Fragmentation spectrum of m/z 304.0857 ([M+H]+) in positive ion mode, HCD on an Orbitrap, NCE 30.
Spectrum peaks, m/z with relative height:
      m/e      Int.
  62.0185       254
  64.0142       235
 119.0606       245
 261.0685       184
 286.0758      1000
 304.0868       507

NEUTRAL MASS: 303.0775
CANDIDATE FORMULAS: C8H14ClN9S (+0.9 ppm), C15H14ClN3O2 (+3.2 ppm), C14H14N3O3P (+3.8 ppm); 22 CHNOPSFCl formulas within 5 ppm
FORMULA: C15H14ClN3O2
FRAGMENTS: 286.0758 C15H13ClN3O+; 119.0606 C7H7N2+
SMILES: COc1ccc(Cl)cc1NC(=O)c1cc(C2CC2)ncn1
NAME: N-(5-Chloro-2-methoxyphenyl)-6-cyclopropylpyrimidine-4-carboxamide
